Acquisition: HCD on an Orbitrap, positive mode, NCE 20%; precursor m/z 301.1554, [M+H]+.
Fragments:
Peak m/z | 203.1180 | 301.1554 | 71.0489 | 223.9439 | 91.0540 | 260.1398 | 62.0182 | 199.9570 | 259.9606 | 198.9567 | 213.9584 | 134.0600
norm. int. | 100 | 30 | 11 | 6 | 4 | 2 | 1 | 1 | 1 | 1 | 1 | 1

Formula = C17H20N2O3
Smiles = O=C(C1CCCO1)N1CCc2ccc(NC(=O)C3CC3)cc21
